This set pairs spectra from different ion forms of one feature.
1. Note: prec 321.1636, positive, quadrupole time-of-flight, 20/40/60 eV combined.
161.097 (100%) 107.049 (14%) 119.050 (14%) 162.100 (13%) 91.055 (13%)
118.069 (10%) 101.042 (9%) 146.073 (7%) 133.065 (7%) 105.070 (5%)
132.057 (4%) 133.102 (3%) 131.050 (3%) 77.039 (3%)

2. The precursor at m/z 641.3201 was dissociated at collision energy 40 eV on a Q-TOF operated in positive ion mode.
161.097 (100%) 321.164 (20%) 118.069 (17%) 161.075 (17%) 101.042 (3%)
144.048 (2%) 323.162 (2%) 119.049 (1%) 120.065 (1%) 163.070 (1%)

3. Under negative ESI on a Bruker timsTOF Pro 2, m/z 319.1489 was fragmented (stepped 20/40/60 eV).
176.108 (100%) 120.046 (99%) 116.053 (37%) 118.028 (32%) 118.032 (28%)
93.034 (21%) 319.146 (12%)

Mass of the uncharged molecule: 320.1563 from 321.1636 as [M+H]+, 320.1564 from 641.3201 as [2M+H]+, 320.1562 from 319.1489 as [M-H]-.
1. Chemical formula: C17H24N2O2S
2. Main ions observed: from the [M+H]+ precursor, 161.097 C11H13O+, 119.050 C8H7O+, 118.069 C5H12NS+, 107.049 C7H7O+, 91.055 C7H7+
3. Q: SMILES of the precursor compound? CC1(C)CC(NC(=O)NC2CCSCC2)c2ccccc2O1
